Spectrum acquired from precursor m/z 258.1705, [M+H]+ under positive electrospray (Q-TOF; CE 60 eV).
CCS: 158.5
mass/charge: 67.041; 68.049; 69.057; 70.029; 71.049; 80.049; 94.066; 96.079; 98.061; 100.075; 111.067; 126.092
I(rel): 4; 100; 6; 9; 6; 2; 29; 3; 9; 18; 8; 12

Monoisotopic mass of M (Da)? 257.1627. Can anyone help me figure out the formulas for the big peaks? 100.075 C5H10NO+, 94.066 C6H8N+, 68.049 C4H6N+. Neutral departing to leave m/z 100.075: C8H14O3. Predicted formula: C13H23NO4. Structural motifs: amide, methoxy, pyrrolidine. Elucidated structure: COC1CN(C(=O)C(C)OCC2CC2)CC1OC.
